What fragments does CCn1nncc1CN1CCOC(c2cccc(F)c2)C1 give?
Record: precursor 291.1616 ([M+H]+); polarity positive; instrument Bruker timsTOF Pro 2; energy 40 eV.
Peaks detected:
over 30% | 164.088, 194.098, 109.046
5 to 30% | 136.057, 123.061, 103.055, 135.061, 98.072, 149.064, 135.049, 147.061, 148.057
